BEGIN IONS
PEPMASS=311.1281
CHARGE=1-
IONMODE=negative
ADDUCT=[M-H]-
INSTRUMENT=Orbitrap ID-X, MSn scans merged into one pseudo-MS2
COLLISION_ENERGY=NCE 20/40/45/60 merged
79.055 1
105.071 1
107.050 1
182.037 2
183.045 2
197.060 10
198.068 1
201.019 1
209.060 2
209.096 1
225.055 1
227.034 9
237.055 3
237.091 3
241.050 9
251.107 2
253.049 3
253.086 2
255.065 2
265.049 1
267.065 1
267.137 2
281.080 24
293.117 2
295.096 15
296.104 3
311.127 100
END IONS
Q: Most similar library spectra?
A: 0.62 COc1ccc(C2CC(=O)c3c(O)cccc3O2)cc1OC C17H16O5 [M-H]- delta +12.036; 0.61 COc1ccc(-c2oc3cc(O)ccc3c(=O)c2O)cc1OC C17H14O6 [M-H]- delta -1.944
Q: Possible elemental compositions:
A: C11H24N2O6S (-0.4 ppm), C19H20O4 (-2.5 ppm), C10H22FN4O4P (-2.9 ppm), C13H25ClO6 (+4.5 ppm); 18 CHNOPSFCl formulas within 5 ppm
Q: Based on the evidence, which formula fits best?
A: C19H20O4
Q: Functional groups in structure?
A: phenol; benzene ring
Q: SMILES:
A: C=CC(C)(C)c1c2c(c(O)c3ccc(=O)oc13)C=CC(C)(C)O2
Q: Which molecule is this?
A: nor-Dentatin
Q: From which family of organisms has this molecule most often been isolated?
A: Rutaceae
